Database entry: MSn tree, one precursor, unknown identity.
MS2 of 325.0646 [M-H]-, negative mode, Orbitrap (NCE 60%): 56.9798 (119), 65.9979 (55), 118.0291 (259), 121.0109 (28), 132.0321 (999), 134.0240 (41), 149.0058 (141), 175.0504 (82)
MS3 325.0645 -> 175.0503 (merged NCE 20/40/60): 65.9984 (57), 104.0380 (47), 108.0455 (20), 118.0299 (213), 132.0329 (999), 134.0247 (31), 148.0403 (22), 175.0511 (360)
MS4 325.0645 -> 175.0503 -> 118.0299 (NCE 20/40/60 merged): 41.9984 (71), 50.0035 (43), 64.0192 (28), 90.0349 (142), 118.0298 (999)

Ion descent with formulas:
C17H13N2O3S- -(C8H6OS)-> C9H7N2O2- -(C2H3NO)-> C7H4NO-
- What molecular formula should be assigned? C17H14N2O3S
- Predicted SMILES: c1(C(O)CNc2nc3ccccc3o2)ccc(-c2ccco2)s1
